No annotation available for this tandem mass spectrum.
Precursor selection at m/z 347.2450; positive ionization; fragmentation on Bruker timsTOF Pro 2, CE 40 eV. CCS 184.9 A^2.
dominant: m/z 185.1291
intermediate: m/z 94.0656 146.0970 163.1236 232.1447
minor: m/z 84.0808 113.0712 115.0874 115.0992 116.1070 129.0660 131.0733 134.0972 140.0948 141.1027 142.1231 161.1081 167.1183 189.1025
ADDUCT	[M+H]+
FORMULA	C19H30N4O2
GROUPS	tertiary amine, urea, pyridine, morpholine, pyrrolidine
SMILES	Cc1cccc(C2CCCN2C(=O)NCCN2CCOC(C)(C)C2)n1
